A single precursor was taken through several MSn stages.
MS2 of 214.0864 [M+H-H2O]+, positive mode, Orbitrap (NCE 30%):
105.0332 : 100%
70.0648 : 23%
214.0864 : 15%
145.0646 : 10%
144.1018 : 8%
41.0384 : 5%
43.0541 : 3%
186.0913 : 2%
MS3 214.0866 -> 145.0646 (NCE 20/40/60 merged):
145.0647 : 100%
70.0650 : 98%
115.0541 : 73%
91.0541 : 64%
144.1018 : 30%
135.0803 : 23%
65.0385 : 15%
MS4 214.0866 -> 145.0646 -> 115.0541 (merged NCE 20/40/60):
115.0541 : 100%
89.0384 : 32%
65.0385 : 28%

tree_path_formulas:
C13H12NO2+ -(C3H3NO)-> C10H9O+ -(CH2O)-> C9H7+
Question: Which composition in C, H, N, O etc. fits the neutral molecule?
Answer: C13H13NO3
Question: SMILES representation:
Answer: O=C(c1ccccc1)N1CC2CC1(C(=O)O)C2
